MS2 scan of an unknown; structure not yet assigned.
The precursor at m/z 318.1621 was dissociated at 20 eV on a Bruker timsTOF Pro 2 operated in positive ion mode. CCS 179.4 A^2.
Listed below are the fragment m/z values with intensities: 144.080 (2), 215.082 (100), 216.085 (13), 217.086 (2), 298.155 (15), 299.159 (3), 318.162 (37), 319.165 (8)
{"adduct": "[M+H]+", "formula": "C17H20FN3O2", "smiles": "Cc1ccc(-c2nnc(CCC(=O)N3CCC(C)(F)C3)o2)cc1"}
